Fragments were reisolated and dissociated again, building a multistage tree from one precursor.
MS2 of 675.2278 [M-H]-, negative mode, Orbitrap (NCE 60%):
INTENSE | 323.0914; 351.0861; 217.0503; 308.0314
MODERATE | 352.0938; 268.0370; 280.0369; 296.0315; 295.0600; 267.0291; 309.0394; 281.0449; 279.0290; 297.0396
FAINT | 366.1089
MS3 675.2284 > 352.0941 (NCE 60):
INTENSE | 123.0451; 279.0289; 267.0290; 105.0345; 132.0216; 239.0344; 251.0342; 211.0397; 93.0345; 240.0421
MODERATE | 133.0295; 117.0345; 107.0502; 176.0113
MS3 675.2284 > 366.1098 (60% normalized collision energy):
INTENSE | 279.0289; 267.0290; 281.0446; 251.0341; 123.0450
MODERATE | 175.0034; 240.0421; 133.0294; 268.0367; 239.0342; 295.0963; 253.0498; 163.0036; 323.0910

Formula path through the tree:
C33H39O15- -(C13H23O9)-> C20H16O6-
C33H39O15- -(C12H21O9)-> C21H18O6-
Determine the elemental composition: C33H40O15. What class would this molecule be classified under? Flavonoid glycosides. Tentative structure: O1C(C)C(O)C(O)C(OC2OC(CO)C(O)C(O)C2O)C1Oc1c(-c2ccc(OC)cc2)oc2c(CC=C(C)C)c(O)cc(O)c2c1=O. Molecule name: Sagittatoside A. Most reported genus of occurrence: Epimedium.
